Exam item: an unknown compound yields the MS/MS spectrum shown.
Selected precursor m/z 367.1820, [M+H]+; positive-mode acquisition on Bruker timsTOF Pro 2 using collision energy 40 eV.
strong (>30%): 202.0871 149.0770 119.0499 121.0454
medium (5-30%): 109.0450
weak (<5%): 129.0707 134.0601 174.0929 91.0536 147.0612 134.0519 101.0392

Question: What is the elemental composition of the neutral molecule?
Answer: C22H23FN2O2
Question: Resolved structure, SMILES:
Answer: O=C(NC1(c2ccc(F)cc2)CCC1)c1cccc(CN2CCCC2=O)c1
